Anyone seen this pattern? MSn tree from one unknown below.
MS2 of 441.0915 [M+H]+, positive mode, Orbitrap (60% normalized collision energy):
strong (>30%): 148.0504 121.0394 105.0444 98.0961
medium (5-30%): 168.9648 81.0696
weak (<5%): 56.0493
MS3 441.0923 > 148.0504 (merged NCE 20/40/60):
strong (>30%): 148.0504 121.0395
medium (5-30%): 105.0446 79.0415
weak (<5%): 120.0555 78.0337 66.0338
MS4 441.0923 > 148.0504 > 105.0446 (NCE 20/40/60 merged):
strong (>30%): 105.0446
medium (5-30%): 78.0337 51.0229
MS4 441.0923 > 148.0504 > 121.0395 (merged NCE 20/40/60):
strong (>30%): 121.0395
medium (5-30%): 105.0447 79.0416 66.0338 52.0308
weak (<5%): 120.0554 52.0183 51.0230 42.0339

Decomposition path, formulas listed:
C21H22BrN4O2+ -(C14H16BrNO)-> C7H6N3O+ -(CHNO)-> C6H5N2+
C21H22BrN4O2+ -(C14H16BrNO)-> C7H6N3O+ -(CHN)-> C6H5N2O+
What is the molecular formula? C21H21BrN4O2
Propose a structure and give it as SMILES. O=C(Cc1ccccc1Br)NC1(c2nc(-c3ccncc3)no2)CCCCC1
